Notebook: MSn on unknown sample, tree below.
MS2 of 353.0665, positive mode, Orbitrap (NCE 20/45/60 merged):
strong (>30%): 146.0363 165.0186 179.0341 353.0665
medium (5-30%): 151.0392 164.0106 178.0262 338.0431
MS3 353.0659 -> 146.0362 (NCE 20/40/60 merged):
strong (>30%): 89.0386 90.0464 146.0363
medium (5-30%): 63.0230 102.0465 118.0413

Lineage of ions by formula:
C19H13O7+ -(C10H7O5)-> C9H6O2+
PRECURSOR_TYPE:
[M+H]+
Candidate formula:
C19H12O7
Origin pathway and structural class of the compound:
Shikimates and Phenylpropanoids / Coumarins
Which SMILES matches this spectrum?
COc1cc2cc(Oc3ccc4ccc(=O)oc4c3)c(=O)oc2cc1O
What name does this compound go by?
Daphnoretin
Isolated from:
Wikstroemia indica, Stellera chamaejasme, Securigera varia, Edgeworthia chrysantha and 31 more
